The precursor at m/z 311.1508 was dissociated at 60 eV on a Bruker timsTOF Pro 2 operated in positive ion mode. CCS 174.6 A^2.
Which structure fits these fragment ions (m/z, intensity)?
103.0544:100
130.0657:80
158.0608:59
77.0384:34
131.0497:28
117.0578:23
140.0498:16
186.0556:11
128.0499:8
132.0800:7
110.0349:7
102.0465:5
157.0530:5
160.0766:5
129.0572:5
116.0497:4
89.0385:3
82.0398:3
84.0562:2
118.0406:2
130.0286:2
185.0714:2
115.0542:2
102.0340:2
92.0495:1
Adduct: [M+H]+
Neutral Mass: 310.1430
Precursor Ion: C17H19N4O2+
Fragments: 158.0608 C10H8NO+, 130.0657 C9H8N+, 77.0384 C6H5+
Formula: C17H18N4O2
Rdbe: 11
Groups: amide, pyridine, furan, pyrazole
Smiles: Cc1nc(-c2ccco2)ccc1C(=O)Nc1ccnn1C(C)C
